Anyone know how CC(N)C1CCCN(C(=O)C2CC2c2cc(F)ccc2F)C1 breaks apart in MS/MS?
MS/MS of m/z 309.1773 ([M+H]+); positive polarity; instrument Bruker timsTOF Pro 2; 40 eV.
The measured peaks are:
112.1129;39%(C7H14N+) 127.0362;25%(C7H5F2+) 133.0456;29% 151.0367;9%(C9H5F2+) 153.0520;100%(C9H7F2+) 181.0467;96%(C10H7F2O+)
